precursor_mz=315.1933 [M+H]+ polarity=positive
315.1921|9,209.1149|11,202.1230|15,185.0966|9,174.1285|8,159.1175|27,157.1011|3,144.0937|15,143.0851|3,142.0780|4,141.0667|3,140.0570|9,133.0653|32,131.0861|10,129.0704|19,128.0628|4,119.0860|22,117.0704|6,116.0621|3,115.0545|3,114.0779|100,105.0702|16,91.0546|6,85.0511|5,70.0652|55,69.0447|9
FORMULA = C16H22N6O
FRAGMENTS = 159.1175 C12H15+; 129.0704 C10H9+; 119.0860 C9H11+; 114.0779 C3H8N5+; 70.0652 C4H8N+
DIAGNOSTIC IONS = 70.0652 = pyrrolinium (proline/pyrrolidine immonium)
GROUPS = urea; benzene ring; pyrrolidine
SMILES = Cc1cccc(C)c1C1CCCN1C(=O)NCc1nnn(C)n1
INSTRUMENT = Bruker timsTOF Pro 2
COLLISION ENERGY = 20/40/60 eV combined
CCS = 171.5
